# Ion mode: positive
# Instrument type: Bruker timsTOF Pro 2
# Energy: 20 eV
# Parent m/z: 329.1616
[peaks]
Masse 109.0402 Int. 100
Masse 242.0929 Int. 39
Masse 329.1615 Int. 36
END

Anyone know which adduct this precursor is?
[M+H]+
Give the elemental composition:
C17H20N4O3
Top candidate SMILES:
Cc1c(NC(=O)c2ccn(C)n2)cccc1C(=O)N1CCOCC1
